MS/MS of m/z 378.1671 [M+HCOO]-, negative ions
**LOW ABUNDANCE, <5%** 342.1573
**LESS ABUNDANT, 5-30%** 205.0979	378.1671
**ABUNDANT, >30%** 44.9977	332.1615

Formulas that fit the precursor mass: C17H23N3O4 (+0.1 ppm), C14H27ClF3NO2 (+2.0 ppm), C10H20F5N7 (-3.4 ppm), C15H28NO5P (-4.8 ppm); 18 CHNOPSFCl formulas within 5 ppm
Molecular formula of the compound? C17H23N3O4
Note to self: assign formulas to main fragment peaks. 332.1615 C17H22N3O4-, 205.0979 C11H13N2O2-, 44.9977 CHO2-
What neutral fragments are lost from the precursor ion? CH2O2 (formic acid from the adduct) to 332.1615
Tentative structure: N(C(=O)NC1CCOCC1)c1ccc2c(c1)CN(C(=O)OC)CC2
MS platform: Orbitrap ID-X
Collision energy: NCE 15
